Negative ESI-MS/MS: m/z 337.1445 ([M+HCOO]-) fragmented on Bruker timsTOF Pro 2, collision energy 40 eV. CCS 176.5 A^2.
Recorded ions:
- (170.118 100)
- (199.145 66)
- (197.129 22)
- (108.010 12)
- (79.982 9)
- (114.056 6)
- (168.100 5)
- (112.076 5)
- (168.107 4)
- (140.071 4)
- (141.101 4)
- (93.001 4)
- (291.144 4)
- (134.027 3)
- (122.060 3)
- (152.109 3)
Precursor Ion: C13H25N2O6S-
Fragments: 199.145 C10H19N2O2-, 197.129 C10H17N2O2-, 170.118 C9H16NO2-
Formula: C12H24N2O4S
Groups: amide, alcohol, sulfonamide, piperidine
Smiles: CCC(O)CNC(=O)C1CCCN(S(=O)(=O)CC)C1
